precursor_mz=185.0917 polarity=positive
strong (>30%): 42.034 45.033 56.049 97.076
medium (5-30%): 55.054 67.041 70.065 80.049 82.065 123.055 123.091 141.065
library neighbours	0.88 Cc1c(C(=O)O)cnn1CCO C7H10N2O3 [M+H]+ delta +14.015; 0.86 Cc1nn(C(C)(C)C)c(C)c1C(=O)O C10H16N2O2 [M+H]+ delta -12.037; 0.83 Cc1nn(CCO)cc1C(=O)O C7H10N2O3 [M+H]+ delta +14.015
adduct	[M+H]+
formula	C8H12N2O3
fragments	141.065 C6H9N2O2+; 123.055 C6H7N2O+; 97.076 C5H9N2+; 80.049 C5H6N+; 45.033 C2H5O+
smiles	c1(C)c(C(=O)O)c(C)nn1CCO
instrument	Orbitrap ID-X
collision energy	NCE 60%
